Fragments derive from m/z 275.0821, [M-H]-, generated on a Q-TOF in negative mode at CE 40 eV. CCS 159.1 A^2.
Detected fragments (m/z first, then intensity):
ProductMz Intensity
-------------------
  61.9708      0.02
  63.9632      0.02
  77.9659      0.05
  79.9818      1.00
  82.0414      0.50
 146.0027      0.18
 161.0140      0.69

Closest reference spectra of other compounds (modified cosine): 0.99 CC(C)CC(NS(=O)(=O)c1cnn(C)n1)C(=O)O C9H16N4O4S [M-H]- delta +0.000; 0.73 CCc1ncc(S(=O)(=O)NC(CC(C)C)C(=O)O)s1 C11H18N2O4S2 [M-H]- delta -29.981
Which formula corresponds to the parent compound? C9H16N4O4S
Composition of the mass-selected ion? C9H15N4O4S-
Product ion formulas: 161.0140 C3H5N4O2S-, 82.0414 C3H4N3-, 79.9818 H2NO2S-
Write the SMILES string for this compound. CCC(C)C(NS(=O)(=O)c1cnn(C)n1)C(=O)O
